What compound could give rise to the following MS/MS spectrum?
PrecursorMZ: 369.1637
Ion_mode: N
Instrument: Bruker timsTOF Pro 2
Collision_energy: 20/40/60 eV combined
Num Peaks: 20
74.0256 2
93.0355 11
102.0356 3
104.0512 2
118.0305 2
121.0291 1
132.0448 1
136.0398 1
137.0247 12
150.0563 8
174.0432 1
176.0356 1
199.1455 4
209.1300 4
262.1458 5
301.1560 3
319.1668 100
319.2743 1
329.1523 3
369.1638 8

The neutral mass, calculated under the [M-H]- assumption, is 369.1637 + 1.0073 = 370.1710 Da.
73 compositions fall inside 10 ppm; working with C18H24F2N2O4 (+1.5 ppm; RDBE 7).
Fragment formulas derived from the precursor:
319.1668 C17H23N2O4-, loss of CF2
209.1300 C11H17N2O2-, loss of C7H6F2O2
199.1455 C10H19N2O2-, loss of C8H4F2O2
150.0563 C8H8NO2-, loss of C10H15F2NO2
Fragmentation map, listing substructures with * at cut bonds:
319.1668 *Oc1ccccc1C(=O)NCC(=O)NCC1(O)CCCCCC1
209.1300 *C(=O)NCC(=O)NCC1(*)CCCCCC1
199.1455 *NCC(=O)NCC1(O)CCCCCC1
150.0563 *CNC(=O)c1ccccc1O*
With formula C18H24F2N2O4, the structure that explains the spectrum is O=C(CNC(=O)c1ccccc1OC(F)F)NCC1(O)CCCCCC1.
